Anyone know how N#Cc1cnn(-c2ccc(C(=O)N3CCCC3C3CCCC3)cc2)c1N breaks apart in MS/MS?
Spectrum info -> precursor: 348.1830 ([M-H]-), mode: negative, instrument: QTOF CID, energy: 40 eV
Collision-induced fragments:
INTENSE, 30-100%: m/z 90.0103 / 348.1849
MODERATE, 5-30%: m/z 64.0076 / 91.0176 / 182.0595 / 282.1613
FAINT, 0-5%: m/z 116.0380
